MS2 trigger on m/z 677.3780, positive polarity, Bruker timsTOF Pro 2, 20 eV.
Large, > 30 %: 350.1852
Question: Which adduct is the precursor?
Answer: [2M+Na]+
Question: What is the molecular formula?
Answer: C19H25N3O2
Question: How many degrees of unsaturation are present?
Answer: 9
